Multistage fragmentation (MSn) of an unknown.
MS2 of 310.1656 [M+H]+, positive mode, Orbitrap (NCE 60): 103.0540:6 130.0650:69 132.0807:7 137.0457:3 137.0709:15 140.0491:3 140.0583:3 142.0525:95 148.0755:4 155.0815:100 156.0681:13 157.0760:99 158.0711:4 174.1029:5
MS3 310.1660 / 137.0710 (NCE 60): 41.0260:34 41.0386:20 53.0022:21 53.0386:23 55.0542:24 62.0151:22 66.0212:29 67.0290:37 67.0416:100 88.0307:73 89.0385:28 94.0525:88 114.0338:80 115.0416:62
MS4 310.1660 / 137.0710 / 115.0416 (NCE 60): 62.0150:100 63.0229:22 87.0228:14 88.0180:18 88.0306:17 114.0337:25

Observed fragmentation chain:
C17H20N5O+, minus C10H11N3 gives C7H9N2O+
1. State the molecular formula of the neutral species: C17H19N5O
2. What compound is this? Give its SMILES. Cc1[nH]c2ccccc2c1C=NNC(=O)c1cc(C(C)C)[nH]n1
